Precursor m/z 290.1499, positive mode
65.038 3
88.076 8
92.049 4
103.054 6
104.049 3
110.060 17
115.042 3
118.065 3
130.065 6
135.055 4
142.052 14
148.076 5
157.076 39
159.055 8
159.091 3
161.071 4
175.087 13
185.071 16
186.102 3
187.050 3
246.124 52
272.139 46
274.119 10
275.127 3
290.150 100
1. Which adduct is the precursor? [M+H]+
2. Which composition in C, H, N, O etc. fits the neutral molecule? C15H19N3O3
3. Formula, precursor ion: C15H20N3O3+
4. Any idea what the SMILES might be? Cc1cc(C(C)O)c2nc(N3CCOCC3)cc(=O)n2c1
5. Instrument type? Orbitrap ID-X, MSn scans merged into one pseudo-MS2
6. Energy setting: merged NCE 20/40/60
